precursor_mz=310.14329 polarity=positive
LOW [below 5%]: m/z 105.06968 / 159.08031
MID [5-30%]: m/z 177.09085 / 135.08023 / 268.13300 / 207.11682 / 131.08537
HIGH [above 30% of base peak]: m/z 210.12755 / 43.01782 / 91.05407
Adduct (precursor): [M+H]+. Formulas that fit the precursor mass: C19H19NO3 (-1.6 ppm), C14H28ClNS2 (+2.7 ppm), C12H19N7OS (-3.8 ppm), C14H22F3NOS (-4.5 ppm); 18 CHNOPSFCl formulas within 5 ppm. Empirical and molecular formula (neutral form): C19H19NO3. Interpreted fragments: 210.12755 C15H16N+, 91.05407 C7H7+, 43.01782 C2H3O+. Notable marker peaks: 91.05407 = benzyl/tropylium. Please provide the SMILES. CC(=O)OC1C(=O)N(Cc2ccccc2)C1c1ccc(C)cc1. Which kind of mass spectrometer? Orbitrap ID-X. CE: NCE 20%.
